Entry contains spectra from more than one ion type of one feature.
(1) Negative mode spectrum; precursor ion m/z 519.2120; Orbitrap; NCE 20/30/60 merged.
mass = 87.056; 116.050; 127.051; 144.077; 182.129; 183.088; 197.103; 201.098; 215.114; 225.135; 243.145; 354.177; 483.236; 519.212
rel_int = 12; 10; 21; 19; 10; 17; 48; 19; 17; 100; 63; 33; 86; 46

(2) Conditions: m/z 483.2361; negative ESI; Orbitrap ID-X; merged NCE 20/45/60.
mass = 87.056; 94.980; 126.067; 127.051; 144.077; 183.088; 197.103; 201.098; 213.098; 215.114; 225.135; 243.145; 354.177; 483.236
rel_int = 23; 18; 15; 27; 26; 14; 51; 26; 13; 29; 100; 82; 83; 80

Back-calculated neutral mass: 484.2426 from 519.2120 as [M+Cl]-; 484.2434 from 483.2361 as [M-H]-.
1. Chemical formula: C24H32N6O5
2. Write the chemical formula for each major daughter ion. from the [M+Cl]- precursor, 483.236 C24H31N6O5-, 354.177 C15H24N5O5-, 116.050 C8H6N-
3. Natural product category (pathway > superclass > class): Amino acids and Peptides > Oligopeptides
4. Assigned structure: CC1NC(=O)C(Cc2c[nH]c3ccccc23)NC(=O)C(C)NC(=O)C(C(C)C)NC(=O)CNC1=O
5. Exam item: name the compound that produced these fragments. Segetalin b
